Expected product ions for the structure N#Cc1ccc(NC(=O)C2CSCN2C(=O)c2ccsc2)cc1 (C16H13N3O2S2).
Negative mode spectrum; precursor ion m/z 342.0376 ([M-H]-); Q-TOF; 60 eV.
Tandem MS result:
122.0063	21
117.0454	999
84.9752	110
82.9959	94
